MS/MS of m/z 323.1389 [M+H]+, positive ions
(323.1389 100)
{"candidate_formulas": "C19H18N2O3 (-0.4 ppm), C10H20FN6O3P (-0.7 ppm), C13H23ClF4O2 (-2.0 ppm), C12H24ClN4O2P (-2.8 ppm); 23 CHNOPSFCl formulas within 5 ppm", "formula": "C19H18N2O3", "instrument": "Orbitrap ID-X", "collision_energy": "NCE 20%"}
